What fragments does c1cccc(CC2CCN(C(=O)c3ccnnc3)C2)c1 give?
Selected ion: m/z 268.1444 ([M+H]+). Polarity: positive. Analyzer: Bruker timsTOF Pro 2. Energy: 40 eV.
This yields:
large [over 30%]: 109.040 [C5H5N2O+],91.054 [C7H7+]. medium [5 to 30%]: 82.029 [C4H4NO+],160.112 [C11H14N+],143.086 [C11H11+],68.050 [C4H6N+],81.045 [C4H5N2+],117.070 [C9H9+],128.062 [C10H8+],131.086 [C10H11+]. small [up to 5%]: 115.055 [C9H7+],145.102 [C11H13+],122.084,121.076,213.139,136.051 [C6H6N3O+].
Collision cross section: 163.1
